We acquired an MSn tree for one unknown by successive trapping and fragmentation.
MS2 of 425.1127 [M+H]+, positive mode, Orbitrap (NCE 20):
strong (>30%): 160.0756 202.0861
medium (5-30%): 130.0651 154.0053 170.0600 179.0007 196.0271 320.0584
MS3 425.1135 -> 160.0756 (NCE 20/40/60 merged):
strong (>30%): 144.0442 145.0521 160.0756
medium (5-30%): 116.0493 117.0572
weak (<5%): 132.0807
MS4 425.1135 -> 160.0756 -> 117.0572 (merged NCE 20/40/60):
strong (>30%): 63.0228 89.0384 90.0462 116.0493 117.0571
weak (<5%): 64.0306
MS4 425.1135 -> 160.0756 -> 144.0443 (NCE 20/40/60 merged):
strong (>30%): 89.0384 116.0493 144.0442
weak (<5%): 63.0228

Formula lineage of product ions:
C20H18ClN6O3+ -(C10H8ClN5O2)-> C10H10NO+ -(C2H3O)-> C8H7N+
C20H18ClN6O3+ -(C10H8ClN5O2)-> C10H10NO+ -(CH4)-> C9H6NO+
Q: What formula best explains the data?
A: C20H17ClN6O3
Q: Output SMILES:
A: COC(=O)C(Cc1c[nH]c2ccccc12)NC(=O)c1ccc(Cl)cc1-n1cnnn1
